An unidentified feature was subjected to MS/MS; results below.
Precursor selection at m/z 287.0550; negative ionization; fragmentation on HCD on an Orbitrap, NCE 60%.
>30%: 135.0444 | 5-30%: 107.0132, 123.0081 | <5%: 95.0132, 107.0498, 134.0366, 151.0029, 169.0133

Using [M-H]-, the arithmetic 287.0550 + 1.0073 gives 288.0623 Da for M.
Neutral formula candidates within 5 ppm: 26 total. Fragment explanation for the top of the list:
C9H13N4O5P -0.3 ppm, 100%
C8H9FN6O5 +1.5 ppm, 100%
C15H12O6 -3.9 ppm, 100%
Fragment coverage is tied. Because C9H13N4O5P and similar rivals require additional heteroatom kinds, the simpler C15H12O6 is chosen (-3.9 ppm; RDBE 10).
Here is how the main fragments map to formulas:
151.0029 C7H3O4-, loss of C8H8O2
135.0444 C8H7O2-, loss of C7H4O4
134.0366 C8H6O2-, loss of C7H5O4
123.0081 C6H3O3-, loss of C9H8O3
107.0132 C6H3O2-, loss of C9H8O4
Here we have Isookanin, C15H12O6, whose SMILES is O=C1CC(c2ccc(O)c(O)c2)Oc2c1ccc(O)c2O.
Chemical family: Phenylpropanoids and polyketides / Flavonoids
Most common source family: Fabaceae
